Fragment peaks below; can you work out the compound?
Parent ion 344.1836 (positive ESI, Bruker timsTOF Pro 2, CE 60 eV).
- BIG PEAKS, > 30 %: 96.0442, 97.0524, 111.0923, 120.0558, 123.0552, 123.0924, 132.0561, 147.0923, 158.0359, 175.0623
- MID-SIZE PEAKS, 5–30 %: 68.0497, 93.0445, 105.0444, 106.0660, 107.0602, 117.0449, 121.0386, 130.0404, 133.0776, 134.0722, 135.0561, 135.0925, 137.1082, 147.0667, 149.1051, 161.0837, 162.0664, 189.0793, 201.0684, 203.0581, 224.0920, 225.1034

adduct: [M+H]+
formula: C16H21N7O2
groups: amide, lactam, aniline nitrogen, pyrazole
smiles: Cc1nn(C)c(C)c1C1C(Nc2cncc(C(N)=O)n2)CC(=O)N1C
